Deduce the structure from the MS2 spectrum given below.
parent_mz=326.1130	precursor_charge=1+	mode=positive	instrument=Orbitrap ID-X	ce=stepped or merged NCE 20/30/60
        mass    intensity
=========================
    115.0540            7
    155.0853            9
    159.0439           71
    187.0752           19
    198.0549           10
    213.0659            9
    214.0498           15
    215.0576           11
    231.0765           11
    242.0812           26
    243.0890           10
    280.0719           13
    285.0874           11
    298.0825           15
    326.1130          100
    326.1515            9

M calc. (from [M+H]+): 326.1130 - 1.0073 = 325.1057 Da
We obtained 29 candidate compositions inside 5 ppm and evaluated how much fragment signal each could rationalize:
C12H16ClN7O2 +1.0 ppm, 81%
C11H16N7O3P +1.5 ppm, 85%
C17H15N3O4 -1.6 ppm, 100%
C9H17ClFN7O3 -2.5 ppm, 88%
C10H12FN9O3 +3.1 ppm, 89%
Fragment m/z 298.0825 (C15H12N3O4+) is derivable from C17H15N3O4 only; C10H12FN9O3 lacks the atoms for it.
Since C17H15N3O4 explains more fragment intensity than any rival, it was chosen (-1.6 ppm, RDBE 12).
The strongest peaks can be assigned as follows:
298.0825 C15H12N3O4+, loss of ethylene (C2H4)
242.0812 C14H12NO3+, loss of C3H4N2O
214.0498 C12H8NO3+, loss of C5H8N2O
187.0752 C12H11O2+, loss of C5H5N3O2
159.0439 C10H7O2+, loss of C7H9N3O2
Spectrum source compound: O(CC)C(=O)c1ccc(-c2ccc(C=NNC(=O)CC#N)o2)cc1, C17H15N3O4.
